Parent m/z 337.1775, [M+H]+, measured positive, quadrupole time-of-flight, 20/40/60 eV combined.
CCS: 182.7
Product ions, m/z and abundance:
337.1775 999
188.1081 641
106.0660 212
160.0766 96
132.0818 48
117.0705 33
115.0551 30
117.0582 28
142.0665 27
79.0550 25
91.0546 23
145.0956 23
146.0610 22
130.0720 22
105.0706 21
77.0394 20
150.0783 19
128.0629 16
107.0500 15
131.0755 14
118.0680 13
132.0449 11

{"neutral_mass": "336.1699", "precursor_ion": "C18H21N6O+", "fragments": "188.1081 C12H14NO+, 160.0766 C10H10NO+, 106.0660 C7H8N+", "diagnostic_ions": "91.0546 = benzyl/tropylium, 77.0394 = phenyl", "formula": "C18H20N6O", "rdbe": "12", "groups": "amide, aniline nitrogen, benzene ring, pyrazole, pyrimidine", "smiles": "Cn1ncc2c(NCc3cccc(NC(=O)C4CCC4)c3)ncnc21"}
